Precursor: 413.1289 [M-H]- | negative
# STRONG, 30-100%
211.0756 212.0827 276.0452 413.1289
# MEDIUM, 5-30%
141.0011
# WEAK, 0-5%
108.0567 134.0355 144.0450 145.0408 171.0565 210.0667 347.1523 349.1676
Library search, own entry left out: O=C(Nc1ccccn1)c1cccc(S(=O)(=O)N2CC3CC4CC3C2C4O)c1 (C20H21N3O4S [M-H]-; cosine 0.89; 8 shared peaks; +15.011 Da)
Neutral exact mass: 414.1362
State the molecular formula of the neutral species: C20H22N4O4S
Assign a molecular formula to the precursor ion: C20H21N4O4S-
Peak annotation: 212.0827 C12H10N3O-, 141.0011 C6H5O2S-, 134.0355 C6H4N3O-
Which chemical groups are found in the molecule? amide; alcohol; sulfonamide; benzene ring; pyrrolidine; pyrimidine
Proposed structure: Cc1nccc(NC(=O)c2cccc(S(=O)(=O)N3CC4CC5CC4C3C5O)c2)n1
Instrument: Bruker timsTOF Pro 2
CE: 40 eV
Collision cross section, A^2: 191.8
